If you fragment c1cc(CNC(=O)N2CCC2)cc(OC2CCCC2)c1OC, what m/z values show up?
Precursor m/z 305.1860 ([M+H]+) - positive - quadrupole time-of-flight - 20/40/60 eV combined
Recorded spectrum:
137.061   100 C8H9O2+; 205.124   75 C13H17O2+; 122.037   27 C7H6O2+; 94.042   20 C6H6O+; 113.072   16 C5H9N2O+; 84.046   15 C4H6NO+
Ion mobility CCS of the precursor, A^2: 180.2
